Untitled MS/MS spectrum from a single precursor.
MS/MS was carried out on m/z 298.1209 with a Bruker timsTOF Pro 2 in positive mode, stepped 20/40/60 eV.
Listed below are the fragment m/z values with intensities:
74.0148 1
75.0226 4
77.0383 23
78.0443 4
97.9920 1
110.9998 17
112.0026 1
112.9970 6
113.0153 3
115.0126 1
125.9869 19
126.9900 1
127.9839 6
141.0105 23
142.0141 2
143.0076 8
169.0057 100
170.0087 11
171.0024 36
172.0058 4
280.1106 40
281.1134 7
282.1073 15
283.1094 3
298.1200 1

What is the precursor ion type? [M+H]+. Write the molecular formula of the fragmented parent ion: C15H21ClNO3+. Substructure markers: 77.0383 = phenyl. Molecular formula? C15H20ClNO3. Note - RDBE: 6. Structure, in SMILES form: COc1cc(C(=O)N2CCCC2C(C)(C)O)ccc1Cl. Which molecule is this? 2-[1-(4-chloro-3-methoxybenzoyl)pyrrolidin-2-yl]propan-2-ol.
